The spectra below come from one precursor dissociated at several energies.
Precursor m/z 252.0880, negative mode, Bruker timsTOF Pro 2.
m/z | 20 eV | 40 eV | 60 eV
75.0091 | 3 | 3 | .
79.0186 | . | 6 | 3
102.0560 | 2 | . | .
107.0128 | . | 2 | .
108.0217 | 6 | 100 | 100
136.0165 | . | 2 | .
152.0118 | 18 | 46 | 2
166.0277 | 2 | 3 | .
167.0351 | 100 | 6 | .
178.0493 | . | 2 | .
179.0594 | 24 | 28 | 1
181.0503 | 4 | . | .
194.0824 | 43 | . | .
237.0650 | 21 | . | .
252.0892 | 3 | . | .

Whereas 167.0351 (C8H7O4-) is the most intense fragment under gentle conditions, 108.0217 (C6H4O2-) prevails under harsh ones.
1. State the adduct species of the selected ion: [M-H]-
2. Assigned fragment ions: 237.0650 C11H11NO5-, 194.0824 C10H12NO3-, 179.0594 C9H9NO3-, 167.0351 C8H7O4-, 152.0118 C7H4O4-, 108.0217 C6H4O2-
3. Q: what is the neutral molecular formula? C12H15NO5
4. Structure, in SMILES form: CCNC(=O)COC(=O)c1cc(OC)ccc1O
